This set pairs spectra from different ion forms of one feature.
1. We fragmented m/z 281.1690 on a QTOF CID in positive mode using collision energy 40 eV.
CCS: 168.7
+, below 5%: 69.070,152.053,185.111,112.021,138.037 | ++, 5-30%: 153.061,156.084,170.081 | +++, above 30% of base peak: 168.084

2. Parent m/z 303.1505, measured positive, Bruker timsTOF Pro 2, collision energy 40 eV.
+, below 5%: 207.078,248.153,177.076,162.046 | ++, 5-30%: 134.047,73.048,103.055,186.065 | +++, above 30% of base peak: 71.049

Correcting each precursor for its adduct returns 280.1617 from 281.1690 as [M+H]+, 280.1613 from 303.1505 as [M+Na]+.
{"formula": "C15H24N2OS", "fragments": "from the [M+H]+ precursor, 168.084 C9H14NS+; 156.084 C8H14NS+; 153.061 C8H11NS+; 152.053 C8H10NS+; 69.070 C5H9+", "smiles": "O=C(NCCc1nc(C(C)(C)C)cs1)C1CCCC1", "name": "N-[2-(4-tert-butyl-1,3-thiazol-2-yl)ethyl]cyclopentanecarboxamide"}
